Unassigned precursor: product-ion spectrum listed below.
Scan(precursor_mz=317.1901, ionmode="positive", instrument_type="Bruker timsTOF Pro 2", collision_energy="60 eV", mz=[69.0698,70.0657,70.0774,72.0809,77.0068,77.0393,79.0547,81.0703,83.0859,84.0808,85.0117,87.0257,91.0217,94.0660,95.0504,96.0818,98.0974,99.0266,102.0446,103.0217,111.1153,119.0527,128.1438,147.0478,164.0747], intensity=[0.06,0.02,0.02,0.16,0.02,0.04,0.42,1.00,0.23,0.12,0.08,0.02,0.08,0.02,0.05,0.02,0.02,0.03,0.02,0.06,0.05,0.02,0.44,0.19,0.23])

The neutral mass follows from [M+H]+ as 317.1901 - 1.0073 = 316.1828 Da.
Entry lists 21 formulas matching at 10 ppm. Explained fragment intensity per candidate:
C13H22F2N6O +1.6 ppm, 88%
C15H28N2O3S +2.4 ppm, 95%
C16H21FN6 +5.2 ppm, 88%
Peak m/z 85.0117 is consistent with C4H5S+, a subformula of C15H28N2O3S but not of C16H21FN6.
Top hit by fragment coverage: C15H28N2O3S [+2.4 ppm, RDBE 3]
Top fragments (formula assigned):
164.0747 C6H14NO2S+, loss of C9H15NO
147.0478 C6H11O2S+, loss of C9H18N2O
128.1438 C8H18N+, loss of C7H11NO3S
85.0117 C4H5S+, loss of C11H24N2O3
84.0808 C5H10N+, loss of C10H19NO3S
83.0859 C6H11+, loss of C9H18N2O3S
81.0703 C6H9+, loss of C9H20N2O3S
79.0547 C6H7+, loss of C9H22N2O3S
72.0809 C4H10N+, loss of C11H19NO3S
Bond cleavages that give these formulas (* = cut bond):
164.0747 *NC1CCC(C)S(=O)(=O)C1
147.0478 *C1CCC(C)S(=O)(=O)C1
128.1438 *NC1CC1CC(C)(C)C
83.0859 *C(*)CC(C)(C)C
The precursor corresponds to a C15H28N2O3S species with structure O=C(NC1CCC(C)S(=O)(=O)C1)NC1CC1CC(C)(C)C.
Mirror-image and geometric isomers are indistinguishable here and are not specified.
